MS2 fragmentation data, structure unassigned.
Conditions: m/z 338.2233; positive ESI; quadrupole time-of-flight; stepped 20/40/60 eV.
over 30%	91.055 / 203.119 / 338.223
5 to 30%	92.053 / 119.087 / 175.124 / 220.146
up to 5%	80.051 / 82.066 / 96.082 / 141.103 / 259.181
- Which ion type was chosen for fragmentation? [M+H]+
- Give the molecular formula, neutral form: C21H27N3O
- In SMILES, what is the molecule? CCC(NC(=O)C1CCN(Cc2ccncc2)CC1)c1ccccc1
